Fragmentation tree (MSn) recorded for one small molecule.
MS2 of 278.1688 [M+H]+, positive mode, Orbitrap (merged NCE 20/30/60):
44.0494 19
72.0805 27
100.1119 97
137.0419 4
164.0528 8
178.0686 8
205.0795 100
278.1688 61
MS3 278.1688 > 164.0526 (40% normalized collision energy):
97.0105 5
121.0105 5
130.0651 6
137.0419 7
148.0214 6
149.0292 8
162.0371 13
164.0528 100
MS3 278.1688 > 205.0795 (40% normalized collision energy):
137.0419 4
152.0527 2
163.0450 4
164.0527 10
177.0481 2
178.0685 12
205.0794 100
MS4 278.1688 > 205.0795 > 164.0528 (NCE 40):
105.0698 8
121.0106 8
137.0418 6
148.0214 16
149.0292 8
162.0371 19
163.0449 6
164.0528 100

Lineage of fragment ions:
C15H24N3S+ -(C6H14N2)-> C9H10NS+
C15H24N3S+ -(C4H11N)-> C11H13N2S+ -(C2H3N)-> C9H10NS+
Chemical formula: C15H23N3S. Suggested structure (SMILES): CCN(CC)CCNc1nc2c(C)ccc(C)c2s1.
